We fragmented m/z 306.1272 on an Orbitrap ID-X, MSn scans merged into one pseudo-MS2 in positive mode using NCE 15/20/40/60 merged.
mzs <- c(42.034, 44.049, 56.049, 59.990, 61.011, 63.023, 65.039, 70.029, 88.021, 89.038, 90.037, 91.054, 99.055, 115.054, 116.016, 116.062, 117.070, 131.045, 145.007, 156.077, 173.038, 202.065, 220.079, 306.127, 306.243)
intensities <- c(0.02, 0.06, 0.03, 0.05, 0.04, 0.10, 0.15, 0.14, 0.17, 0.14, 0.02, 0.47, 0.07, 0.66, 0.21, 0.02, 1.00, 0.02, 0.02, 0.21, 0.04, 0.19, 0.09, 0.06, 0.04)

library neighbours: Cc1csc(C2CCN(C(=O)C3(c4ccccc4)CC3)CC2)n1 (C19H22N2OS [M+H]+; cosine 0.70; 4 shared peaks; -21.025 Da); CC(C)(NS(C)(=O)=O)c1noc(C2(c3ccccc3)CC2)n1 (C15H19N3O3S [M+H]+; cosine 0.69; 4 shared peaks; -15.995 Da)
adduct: [M+H]+
formula: C15H19N3O2S
precursor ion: C15H20N3O2S+
diagnostic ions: 91.054 = benzyl/tropylium
smiles: O=C1NCCN1C(=O)N1CCSC(c2ccccc2)CC1
